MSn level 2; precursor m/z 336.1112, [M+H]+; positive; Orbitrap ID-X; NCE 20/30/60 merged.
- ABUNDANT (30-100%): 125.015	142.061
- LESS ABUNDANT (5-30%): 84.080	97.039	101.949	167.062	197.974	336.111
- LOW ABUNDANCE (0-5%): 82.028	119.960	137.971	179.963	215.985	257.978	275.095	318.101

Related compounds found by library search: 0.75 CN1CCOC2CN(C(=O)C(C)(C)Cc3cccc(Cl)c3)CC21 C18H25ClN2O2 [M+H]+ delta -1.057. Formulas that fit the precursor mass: C16H18ClN3O3 (+0.8 ppm), C13H22Cl2F3NO (+2.6 ppm), C12H22ClF3NO2P (+3.1 ppm), C11H19Cl2N7O (+3.3 ppm); 34 CHNOPSFCl formulas within 5 ppm. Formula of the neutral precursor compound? C16H18ClN3O3. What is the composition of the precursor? C16H19ClN3O3+. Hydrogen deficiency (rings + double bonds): 9. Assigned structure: CCCC(C(=O)NCc1cc(=O)[nH]c(=O)[nH]1)c1ccc(Cl)cc1.
